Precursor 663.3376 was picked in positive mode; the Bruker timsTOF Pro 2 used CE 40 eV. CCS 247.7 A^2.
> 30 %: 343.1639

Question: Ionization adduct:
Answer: [2M+Na]+
Question: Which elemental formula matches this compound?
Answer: C17H24N2O4
Question: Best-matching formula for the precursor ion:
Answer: C34H48N4NaO8+
Question: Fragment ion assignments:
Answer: 343.1639 C17H24N2NaO4+
